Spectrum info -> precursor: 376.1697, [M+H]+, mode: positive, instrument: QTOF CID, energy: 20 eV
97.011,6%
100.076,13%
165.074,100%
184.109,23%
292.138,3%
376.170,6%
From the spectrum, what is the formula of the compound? C19H25N3O3S
What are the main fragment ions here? 184.109 C8H14N3O2+; 165.074 C10H13S+; 100.076 C5H10NO+; 97.011 C5H5S+
Groups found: amide; methoxy; pyrrolidine; thiophene
Suggested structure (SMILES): COC1CC(c2nnc(C)o2)N(C(=O)C2(c3cccs3)CCCCC2)C1
